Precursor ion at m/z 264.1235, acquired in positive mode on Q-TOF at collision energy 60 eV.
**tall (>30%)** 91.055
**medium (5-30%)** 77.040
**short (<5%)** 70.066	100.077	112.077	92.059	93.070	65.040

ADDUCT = [M+H]+
FORMULA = C14H17NO4
DIAGNOSTIC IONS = 77.040 = phenyl; 70.066 = pyrrolinium (proline/pyrrolidine immonium)
SMILES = Cc1cccc(OCC(=O)N2CCCC2C(=O)O)c1
